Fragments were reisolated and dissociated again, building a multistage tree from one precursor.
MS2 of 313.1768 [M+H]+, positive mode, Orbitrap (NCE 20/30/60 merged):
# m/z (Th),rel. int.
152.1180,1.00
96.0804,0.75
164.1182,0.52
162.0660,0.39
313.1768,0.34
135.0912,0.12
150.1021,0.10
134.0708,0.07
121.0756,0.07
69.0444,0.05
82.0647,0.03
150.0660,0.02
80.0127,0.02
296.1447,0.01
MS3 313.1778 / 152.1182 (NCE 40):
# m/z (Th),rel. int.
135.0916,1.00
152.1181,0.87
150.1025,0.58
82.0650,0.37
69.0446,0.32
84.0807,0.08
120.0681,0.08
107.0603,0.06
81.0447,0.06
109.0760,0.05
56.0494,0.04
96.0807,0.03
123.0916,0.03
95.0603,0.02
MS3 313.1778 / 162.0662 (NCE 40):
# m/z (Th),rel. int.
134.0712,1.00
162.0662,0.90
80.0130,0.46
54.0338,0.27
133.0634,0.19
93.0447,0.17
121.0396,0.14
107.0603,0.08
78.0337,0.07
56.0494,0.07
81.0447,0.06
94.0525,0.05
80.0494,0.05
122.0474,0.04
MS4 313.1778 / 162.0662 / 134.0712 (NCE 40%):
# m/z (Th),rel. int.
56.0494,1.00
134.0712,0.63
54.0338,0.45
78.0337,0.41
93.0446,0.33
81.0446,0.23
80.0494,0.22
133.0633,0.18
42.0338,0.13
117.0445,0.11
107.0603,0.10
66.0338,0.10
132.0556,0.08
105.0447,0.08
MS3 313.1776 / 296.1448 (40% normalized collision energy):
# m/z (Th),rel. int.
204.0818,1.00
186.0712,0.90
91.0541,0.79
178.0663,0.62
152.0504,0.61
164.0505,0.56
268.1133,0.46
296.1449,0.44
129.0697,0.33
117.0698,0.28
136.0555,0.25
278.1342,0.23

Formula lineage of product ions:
C16H21N6O+, minus C8H7N3O gives C8H14N3+
C16H21N6O+, minus C8H13N3 gives C8H8N3O+, minus CO gives C7H8N3+
FORMULA	C16H20N6O
SMILES	COc1ccc2[nH]c(CN3CCC(c4ncc[nH]4)CC3)nc2n1
